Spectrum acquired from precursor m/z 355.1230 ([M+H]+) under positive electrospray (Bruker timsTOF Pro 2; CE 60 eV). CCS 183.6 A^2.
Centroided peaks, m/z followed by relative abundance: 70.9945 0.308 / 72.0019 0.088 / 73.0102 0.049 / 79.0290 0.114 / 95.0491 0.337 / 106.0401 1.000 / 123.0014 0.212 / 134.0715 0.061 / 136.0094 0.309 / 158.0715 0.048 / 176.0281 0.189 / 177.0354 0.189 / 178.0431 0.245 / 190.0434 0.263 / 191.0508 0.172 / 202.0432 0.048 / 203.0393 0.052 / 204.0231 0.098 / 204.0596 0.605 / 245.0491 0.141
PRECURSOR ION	C18H19N4O2S+
FORMULA	C18H18N4O2S
SMILES	Cc1ccc(CN(C(=O)c2sc(-c3ncccn3)nc2C)C2CC2)o1
NAME	N-cyclopropyl-4-methyl-N-[(5-methylfuran-2-yl)methyl]-2-(pyrimidin-2-yl)-1,3-thiazole-5-carboxamide
